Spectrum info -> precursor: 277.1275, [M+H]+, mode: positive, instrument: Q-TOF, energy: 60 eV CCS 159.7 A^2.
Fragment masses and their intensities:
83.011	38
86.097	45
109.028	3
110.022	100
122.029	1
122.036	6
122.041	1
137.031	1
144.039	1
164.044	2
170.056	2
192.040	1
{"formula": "C11H15F3N4O", "smiles": "CCN(C(=O)Nc1cnn(CC(F)(F)F)c1)C1CC1", "name": "3-cyclopropyl-3-ethyl-1-[1-(2,2,2-trifluoroethyl)-1H-pyrazol-4-yl]urea"}
